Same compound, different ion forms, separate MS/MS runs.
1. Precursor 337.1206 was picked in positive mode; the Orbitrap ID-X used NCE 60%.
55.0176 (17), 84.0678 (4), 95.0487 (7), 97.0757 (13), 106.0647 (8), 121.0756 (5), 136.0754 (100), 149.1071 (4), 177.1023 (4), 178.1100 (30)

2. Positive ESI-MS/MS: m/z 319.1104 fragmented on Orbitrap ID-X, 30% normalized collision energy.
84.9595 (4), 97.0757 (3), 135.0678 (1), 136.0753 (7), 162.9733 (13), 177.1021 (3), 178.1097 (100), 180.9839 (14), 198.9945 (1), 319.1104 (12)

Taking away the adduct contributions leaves 336.1133 from 337.1206 as [M+H]+; 336.1137 from 319.1104 as [M+H-H2O]+.
Formula	C16H20N2O4S
Fragments	from the [M+H]+ precursor, 178.1100 C10H14N2O+, 136.0754 C8H10NO+, 106.0647 C7H8N+, 97.0757 C5H9N2+, 55.0176 C3H3O+
Smiles	O=S(=O)(c1ccccc1)N1CCN(CC(O)c2ccco2)CC1
